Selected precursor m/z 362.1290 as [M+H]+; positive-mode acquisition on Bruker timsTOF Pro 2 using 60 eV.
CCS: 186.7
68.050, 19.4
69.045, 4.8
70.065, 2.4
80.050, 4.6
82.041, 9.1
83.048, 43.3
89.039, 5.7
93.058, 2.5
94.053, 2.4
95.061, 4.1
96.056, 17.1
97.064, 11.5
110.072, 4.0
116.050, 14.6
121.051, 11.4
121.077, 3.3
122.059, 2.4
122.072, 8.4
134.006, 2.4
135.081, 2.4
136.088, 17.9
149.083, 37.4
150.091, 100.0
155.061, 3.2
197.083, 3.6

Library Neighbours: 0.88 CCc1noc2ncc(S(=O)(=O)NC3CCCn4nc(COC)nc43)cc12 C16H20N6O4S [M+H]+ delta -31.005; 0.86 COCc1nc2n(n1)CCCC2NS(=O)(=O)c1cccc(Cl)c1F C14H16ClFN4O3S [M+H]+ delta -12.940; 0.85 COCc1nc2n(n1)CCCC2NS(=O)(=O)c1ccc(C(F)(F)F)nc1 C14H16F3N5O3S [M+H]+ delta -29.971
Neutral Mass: 361.1209
Formula: C16H19N5O3S
Fragments: 149.083 C7H9N4+; 136.088 C7H10N3+; 68.050 C4H6N+
Groups: methoxy, nitrile, sulfonamide, benzene ring
Smiles: COCc1nc2n(n1)CCCC2NS(=O)(=O)c1ccc(C#N)cc1C
Name: 4-cyano-N-[2-(methoxymethyl)-5H,6H,7H,8H-[1,2,4]triazolo[1,5-a]pyridin-8-yl]-2-methylbenzene-1-sulfonamide
